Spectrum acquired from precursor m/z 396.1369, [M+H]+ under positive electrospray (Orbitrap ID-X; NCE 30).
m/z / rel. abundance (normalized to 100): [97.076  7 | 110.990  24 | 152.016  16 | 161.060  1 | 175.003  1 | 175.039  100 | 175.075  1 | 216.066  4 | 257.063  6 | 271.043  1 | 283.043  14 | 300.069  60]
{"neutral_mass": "395.1304", "formula": "C21H21N3O3S", "fragments": "300.069 C16H14NO3S+, 175.039 C10H7O3+, 152.016 C7H6NOS+", "smiles": "COc1cccc2cc(C(=O)NCC(c3ccsc3)n3nc(C)cc3C)oc12"}
